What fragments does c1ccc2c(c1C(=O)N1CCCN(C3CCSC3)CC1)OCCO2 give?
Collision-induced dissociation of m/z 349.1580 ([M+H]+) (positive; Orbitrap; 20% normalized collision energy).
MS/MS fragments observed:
**major (over 30%)** 349.1575 [C18H25N2O3S+]
**moderate (5 to 30%)** 163.0388 [C9H7O3+], 220.0968 [C12H14NO3+], 263.1387 [C14H19N2O3+]
